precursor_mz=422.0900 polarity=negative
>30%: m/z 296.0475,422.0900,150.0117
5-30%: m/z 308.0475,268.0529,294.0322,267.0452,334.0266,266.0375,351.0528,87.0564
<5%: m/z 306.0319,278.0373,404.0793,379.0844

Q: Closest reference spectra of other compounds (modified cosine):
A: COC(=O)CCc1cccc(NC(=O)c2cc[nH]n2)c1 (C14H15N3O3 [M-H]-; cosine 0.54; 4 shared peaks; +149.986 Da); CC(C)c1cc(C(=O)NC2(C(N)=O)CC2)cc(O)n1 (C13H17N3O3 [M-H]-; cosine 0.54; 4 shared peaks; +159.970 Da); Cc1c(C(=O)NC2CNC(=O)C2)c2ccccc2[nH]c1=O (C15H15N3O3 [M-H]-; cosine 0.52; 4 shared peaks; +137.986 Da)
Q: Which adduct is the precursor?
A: [M-H]-
Q: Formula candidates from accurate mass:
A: C16H19ClN7O3P (-0.7 ppm), C15H23ClN3O7P (+2.5 ppm), C22H18ClN3O4 (-3.1 ppm), C15H24Cl2N5O3P (-5.0 ppm); 114 CHNOPSFCl formulas within 5 ppm
Q: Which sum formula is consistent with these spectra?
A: C22H18ClN3O4
Q: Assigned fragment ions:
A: 308.0475 C18H11ClNO2-, 296.0475 C17H11ClNO2-, 150.0117 C8H5ClN-
Q: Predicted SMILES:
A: CN1CC(=O)N2C(Cc3cc4c(cc3C2c2c[nH]c3ccc(Cl)cc23)OCO4)C1=O
Q: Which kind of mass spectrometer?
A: Orbitrap ID-X
Q: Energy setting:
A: NCE 30%
